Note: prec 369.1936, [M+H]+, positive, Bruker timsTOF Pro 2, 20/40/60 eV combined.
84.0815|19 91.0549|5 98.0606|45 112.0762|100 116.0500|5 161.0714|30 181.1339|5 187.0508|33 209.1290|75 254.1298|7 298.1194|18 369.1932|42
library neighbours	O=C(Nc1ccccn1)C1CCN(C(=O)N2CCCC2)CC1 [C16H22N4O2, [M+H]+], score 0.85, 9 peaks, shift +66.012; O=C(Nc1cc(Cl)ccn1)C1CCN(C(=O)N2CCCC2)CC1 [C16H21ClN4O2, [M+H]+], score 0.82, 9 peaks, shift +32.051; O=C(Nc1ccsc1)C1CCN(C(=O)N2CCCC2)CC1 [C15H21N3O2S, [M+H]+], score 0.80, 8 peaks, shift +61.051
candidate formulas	C14H30Cl2N6O (+1.4 ppm), C20H24N4O3 (+4.0 ppm), C10H28N10OS2 (-7.0 ppm); 57 CHNOPSFCl formulas within 10 ppm
formula	C20H24N4O3
diagnostic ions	84.0815 = tetrahydropyridinium (piperidine type)
rdbe	11
smiles	O=C(Nc1nc(-c2ccccc2)co1)C1CCN(C(=O)N2CCCC2)CC1
